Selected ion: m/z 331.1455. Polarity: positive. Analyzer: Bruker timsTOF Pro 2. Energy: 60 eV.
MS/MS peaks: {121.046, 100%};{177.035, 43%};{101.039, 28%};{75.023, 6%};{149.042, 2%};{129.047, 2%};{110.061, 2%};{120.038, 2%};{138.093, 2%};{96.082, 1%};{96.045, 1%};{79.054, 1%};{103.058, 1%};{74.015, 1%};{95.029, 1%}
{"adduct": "[M+H]+", "formula": "C18H19FN2O3", "smiles": "Cc1ccc(F)c2oc(C(=O)N3CCCC4C(=O)N(C)CC43)cc12", "name": "(4aR,7aS)-1-(7-fluoro-4-methyl-1-benzofuran-2-carbonyl)-6-methyl-octahydro-1H-pyrrolo[3,4-b]pyridin-5-one"}
